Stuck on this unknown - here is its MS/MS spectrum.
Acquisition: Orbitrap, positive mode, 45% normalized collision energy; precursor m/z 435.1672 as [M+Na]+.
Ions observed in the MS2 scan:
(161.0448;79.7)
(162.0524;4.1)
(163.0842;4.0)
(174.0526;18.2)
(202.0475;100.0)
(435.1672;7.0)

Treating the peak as [M+Na]+ leaves a neutral of 435.1672 - 22.9892 = 412.1780 Da.
Even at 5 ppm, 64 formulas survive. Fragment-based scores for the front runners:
C18H28N4O5S -0.1 ppm, 100%
C21H25ClN6O +0.3 ppm, 100%
C16H22F2N8O3 -0.8 ppm, 100%
C18H25F5N2O3 -1.3 ppm, 100%
C26H24N2O3 -1.7 ppm, 100%
Candidates C18H28N4O5S and C26H24N2O3 share identical fragment coverage; final call C18H28N4O5S (-0.1 ppm, RDBE 7).
Proposed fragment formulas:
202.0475 C9H9NNaO3+, loss of C9H19N3O2S
174.0526 C8H9NNaO2+, loss of C10H19N3O3S
163.0842 C7H12N2NaO+, loss of C11H16N2O4S
162.0524 C7H9NNaO2+, loss of C11H19N3O3S
Likely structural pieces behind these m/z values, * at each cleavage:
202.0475 *C(=O)COc1cn(C)c(C)cc1=O
174.0526 *COc1cn(C)c(C)cc1=O
163.0842 *CC(=O)N1CCCN(*)CC1
162.0524 *Oc1cn(C)c(C)cc1=O
Confirmed: Cc1cc(=O)c(OCC(=O)N2CCCN(S(=O)(=O)N3CCCC3)CC2)cn1C (C18H28N4O5S).
